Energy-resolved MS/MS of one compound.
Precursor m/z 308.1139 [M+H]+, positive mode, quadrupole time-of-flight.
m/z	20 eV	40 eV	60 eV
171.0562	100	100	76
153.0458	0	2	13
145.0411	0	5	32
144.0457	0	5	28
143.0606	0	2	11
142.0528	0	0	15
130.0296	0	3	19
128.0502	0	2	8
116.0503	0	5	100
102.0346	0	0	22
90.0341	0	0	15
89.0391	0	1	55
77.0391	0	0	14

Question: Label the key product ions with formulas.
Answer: 171.0562 C10H7N2O+; 153.0458 C10H5N2+; 143.0606 C9H7N2+; 142.0528 C9H6N2+; 102.0346 C7H4N+; 90.0341 C6H4N+; 89.0391 C7H5+; 77.0391 C6H5+
Question: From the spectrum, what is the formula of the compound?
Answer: C16H13N5O2
Question: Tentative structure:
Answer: NC(=O)c1cccc(NC(=O)c2ccccc2-n2cccn2)n1
